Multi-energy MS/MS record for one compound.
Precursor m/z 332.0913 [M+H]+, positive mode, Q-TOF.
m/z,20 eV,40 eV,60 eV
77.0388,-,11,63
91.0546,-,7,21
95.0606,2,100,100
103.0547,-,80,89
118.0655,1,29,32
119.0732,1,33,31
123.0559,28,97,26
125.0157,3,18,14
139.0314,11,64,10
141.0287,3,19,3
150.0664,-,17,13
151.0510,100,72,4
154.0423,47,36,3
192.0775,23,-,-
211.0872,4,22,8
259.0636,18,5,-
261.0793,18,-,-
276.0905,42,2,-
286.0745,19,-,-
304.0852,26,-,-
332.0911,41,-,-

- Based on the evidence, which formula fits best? C15H14ClN5O2
- Structure, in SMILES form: Cc1cn2nnc(C(=O)NCCc3ccccc3Cl)c2c(=O)[nH]1
